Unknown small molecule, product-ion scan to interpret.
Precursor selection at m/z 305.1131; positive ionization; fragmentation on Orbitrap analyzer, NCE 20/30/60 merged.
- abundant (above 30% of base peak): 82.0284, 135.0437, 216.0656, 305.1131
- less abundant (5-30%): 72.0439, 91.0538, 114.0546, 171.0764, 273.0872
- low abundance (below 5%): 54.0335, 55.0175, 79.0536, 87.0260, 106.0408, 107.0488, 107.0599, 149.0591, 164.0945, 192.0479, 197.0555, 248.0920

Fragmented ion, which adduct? [M+H]+. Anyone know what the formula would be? C15H16N2O5. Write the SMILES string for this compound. COC(=O)c1cc(C)ccc1Oc1cc(=O)n(C)c(=O)n1C.
